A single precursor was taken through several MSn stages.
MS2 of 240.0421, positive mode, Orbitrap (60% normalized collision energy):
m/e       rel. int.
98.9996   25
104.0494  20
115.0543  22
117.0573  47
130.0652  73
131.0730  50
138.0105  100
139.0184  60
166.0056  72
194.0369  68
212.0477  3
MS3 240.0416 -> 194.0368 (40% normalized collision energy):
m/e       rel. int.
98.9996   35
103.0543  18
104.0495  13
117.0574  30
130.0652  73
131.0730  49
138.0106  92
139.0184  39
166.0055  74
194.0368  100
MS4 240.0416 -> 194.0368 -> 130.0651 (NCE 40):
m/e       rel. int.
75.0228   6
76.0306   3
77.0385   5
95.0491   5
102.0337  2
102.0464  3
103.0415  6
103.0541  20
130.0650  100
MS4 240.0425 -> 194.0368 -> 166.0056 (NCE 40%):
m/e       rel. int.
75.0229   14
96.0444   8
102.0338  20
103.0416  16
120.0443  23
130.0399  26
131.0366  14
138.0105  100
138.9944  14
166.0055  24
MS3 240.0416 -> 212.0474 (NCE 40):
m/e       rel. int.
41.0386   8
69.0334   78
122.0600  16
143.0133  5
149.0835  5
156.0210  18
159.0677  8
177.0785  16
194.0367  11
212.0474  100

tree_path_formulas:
C11H11ClNO3+ -(CH2O2)-> C10H9ClNO+ -(CHClO)-> C9H8N+
C11H11ClNO3+ -(CH2O2)-> C10H9ClNO+ -(C2H4)-> C8H5ClNO+
C11H11ClNO3+ -(CO)-> C10H11ClNO2+
{"adduct": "[M+H]+", "formula": "C11H10ClNO3", "smiles": "O=C(O)c1cc(N2CCCC2=O)ccc1Cl", "name": "2-CHLORO-5-(2-OXOPYRROLIDIN-1-YL)BENZOIC ACID"}
